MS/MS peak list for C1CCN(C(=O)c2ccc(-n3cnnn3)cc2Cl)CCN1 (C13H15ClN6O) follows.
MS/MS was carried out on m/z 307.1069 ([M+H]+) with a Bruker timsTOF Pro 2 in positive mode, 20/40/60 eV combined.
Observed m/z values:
179.002 / 1000; 123.995 / 407; 101.108 / 92; 151.006 / 89; 96.984 / 34
Collision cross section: 198.7
